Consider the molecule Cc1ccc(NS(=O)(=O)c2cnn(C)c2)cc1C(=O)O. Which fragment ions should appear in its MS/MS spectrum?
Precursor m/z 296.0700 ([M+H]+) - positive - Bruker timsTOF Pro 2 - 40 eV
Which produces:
idx	m/z	Int. (%)	Ion
1	82.0527	30	C4H6N2+
2	104.0498	98	C7H6N+
3	105.0574	81	C7H7N+
4	106.0649	35	C7H8N+
5	129.0120	48	C4H5N2OS+
6	132.0449	57	C8H6NO+
7	133.0519	37	C8H7NO+
8	145.0070	100	C4H5N2O2S+
CCS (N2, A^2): 164.7
